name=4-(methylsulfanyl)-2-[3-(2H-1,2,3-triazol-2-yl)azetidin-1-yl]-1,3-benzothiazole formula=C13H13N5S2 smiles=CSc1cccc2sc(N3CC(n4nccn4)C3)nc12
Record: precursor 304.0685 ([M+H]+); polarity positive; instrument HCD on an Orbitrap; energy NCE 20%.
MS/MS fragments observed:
ABUNDANT [over 30%]: [304.069]
LESS ABUNDANT [5 to 30%]: [235.036 / 209.020]
LOW ABUNDANCE [up to 5%]: [220.013]
